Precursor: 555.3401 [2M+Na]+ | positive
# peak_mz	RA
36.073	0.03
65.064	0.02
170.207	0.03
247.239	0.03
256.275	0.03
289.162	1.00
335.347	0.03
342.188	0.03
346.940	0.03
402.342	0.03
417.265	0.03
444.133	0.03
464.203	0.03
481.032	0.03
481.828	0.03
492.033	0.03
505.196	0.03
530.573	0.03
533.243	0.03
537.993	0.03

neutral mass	266.1743
formula	C13H22N4O2
rdbe	5
smiles	Cc1nn(C)c(C)c1C(=O)N1CC(O)C(N(C)C)C1
name	(3S,4S)-4-(dimethylamino)-1-(1,3,5-trimethyl-1H-pyrazole-4-carbonyl)pyrrolidin-3-ol
instrument	Bruker timsTOF Pro 2
collision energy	20/40/60 eV combined
ccs	288.5
